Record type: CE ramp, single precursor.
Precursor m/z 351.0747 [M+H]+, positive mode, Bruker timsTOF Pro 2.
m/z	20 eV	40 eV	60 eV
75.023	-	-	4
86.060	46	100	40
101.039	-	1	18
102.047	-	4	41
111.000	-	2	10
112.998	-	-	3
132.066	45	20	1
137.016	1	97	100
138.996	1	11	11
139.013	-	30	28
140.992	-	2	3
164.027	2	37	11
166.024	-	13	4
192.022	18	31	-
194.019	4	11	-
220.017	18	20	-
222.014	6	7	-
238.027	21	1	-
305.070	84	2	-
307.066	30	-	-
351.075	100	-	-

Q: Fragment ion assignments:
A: 305.070 C15H14ClN2O3+, 220.017 C11H7ClNO2+, 192.022 C10H7ClNO+, 164.027 C9H7ClN+, 132.066 C5H10NO3+, 111.000 C6H4Cl+, 86.060 C4H8NO+
Q: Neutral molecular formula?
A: C16H15ClN2O5
Q: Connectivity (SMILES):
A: O=C(O)C1COCCN1C(=O)Cc1coc(-c2ccc(Cl)cc2)n1
